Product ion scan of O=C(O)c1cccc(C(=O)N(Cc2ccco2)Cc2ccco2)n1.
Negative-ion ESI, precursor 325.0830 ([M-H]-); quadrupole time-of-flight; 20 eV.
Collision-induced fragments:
105.0221:2 144.0460:3 158.0615:21 172.0394:2 176.0696:3 186.0548:3 199.0503:4 199.0568:2 200.0592:53 201.0665:100 237.0662:2 253.0969:7 281.0941:27 325.0834:60
